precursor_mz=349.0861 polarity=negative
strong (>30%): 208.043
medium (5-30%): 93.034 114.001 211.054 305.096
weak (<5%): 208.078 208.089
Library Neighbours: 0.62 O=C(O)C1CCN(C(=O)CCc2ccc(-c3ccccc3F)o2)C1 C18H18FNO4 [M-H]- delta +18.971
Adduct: [M-H]-
Neutral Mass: 350.0936
Formula: C16H18N2O5S
Fragments: 211.054 C9H11N2O2S-; 114.001 C4H4NOS-; 93.034 C6H5O-
Smiles: C1(C(=O)O)N2C(=O)C(NC(=O)COc3ccccc3)C2SC1(C)C
Name: penicillin v
Reported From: Sarocladium strictum
Instrument: Orbitrap ID-X
Collision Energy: 15% (normalized)
